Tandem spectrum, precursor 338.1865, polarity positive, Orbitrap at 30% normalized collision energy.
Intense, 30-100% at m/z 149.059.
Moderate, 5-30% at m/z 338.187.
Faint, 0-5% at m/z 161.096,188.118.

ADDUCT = [M+H]+
FORMULA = C20H23N3O2
PRECURSOR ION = C20H24N3O2+
SMILES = c1ccc(N2CC3CCN(Cc4ccc5c(c4)OCCO5)C3C2)nc1
NAME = 2-{1-[(2,3-dihydro-1,4-benzodioxin-6-yl)methyl]-octahydropyrrolo[2,3-c]pyrrol-5-yl}pyridine
